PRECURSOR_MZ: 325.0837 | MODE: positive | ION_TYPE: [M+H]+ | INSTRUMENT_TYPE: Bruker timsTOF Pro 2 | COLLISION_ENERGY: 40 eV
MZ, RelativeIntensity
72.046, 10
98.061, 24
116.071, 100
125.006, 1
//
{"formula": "C12H15F3N2O3S", "smiles": "CC(O)C(=O)NCCN=S(=O)(c1ccccc1)C(F)(F)F"}
